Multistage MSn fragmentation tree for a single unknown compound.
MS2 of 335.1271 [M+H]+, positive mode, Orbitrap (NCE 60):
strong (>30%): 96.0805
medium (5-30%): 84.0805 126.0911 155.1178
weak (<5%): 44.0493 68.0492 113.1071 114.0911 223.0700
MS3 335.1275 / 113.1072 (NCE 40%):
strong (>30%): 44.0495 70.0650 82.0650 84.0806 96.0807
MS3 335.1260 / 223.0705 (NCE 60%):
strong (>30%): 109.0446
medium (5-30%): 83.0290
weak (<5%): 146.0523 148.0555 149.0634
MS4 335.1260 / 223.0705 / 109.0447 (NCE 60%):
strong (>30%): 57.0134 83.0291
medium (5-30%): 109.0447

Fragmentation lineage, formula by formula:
C16H20ClN4O2+, minus C10H7ClN2O2 gives C6H13N2+
- Determine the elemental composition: C16H19ClN4O2
- Translate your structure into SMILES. C1CCC(NC(C)=O)CN1Cc1nc(-c2ccc(Cl)cc2)no1
